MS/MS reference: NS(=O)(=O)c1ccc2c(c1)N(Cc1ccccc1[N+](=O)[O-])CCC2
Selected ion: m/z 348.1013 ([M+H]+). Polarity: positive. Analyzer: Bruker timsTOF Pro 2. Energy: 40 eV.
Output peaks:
# Strong
211.0540 [C9H11N2O2S+] 212.0613 [C9H12N2O2S+]
# Medium
78.0474 [C6H6+] 132.0811 [C9H10N+] 136.0396 [C7H6NO2+] 249.1030 [C16H13N2O+]
# Weak
117.0573 [C8H7N+] 130.0654 [C9H8N+] 131.0740 [C9H9N+] 147.0924 [C9H11N2+] 221.1085 [C15H13N2+]
CCS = 174.0
